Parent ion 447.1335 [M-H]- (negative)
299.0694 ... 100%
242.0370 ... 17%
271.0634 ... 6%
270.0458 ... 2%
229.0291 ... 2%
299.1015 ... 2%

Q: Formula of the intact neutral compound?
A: C23H21ClN6O2
Q: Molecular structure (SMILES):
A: O=C(c1n[nH]c2c1CCCC2)N1CCc2c(nc3cc(-c4ccccc4Cl)[nH]n3c2=O)C1
Q: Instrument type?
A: Orbitrap ID-X
Q: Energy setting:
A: NCE 60%
